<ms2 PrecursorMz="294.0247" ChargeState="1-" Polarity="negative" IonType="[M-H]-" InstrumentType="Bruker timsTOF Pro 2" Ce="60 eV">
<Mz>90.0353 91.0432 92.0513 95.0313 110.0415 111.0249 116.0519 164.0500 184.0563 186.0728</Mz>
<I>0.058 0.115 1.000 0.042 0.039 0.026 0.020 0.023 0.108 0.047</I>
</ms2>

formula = C13H10FNO4S
smiles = O=C(O)c1ccc(NS(=O)(=O)c2cccc(F)c2)cc1
name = 4-(3-fluorobenzenesulfonamido)benzoic acid
